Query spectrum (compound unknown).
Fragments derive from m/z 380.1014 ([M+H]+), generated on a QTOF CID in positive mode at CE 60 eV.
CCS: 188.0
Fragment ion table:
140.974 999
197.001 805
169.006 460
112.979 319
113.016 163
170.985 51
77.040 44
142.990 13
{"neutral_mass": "379.0935", "precursor_ion": "C17H19ClN3O5+", "fragments": "197.001 C9H6ClO3+; 169.006 C8H6ClO2+; 140.974 C6H2ClO2+; 113.016 C6H6Cl+; 112.979 C5H2ClO+", "diagnostic_ions": "77.040 = phenyl", "formula": "C17H18ClN3O5", "rdbe": "10", "groups": "amide; methoxy; benzene ring; pyrrolidine; aryl chloride", "smiles": "COC1CC(c2nnc(C)o2)N(C(=O)c2cc(Cl)c3c(c2)OCCO3)C1"}
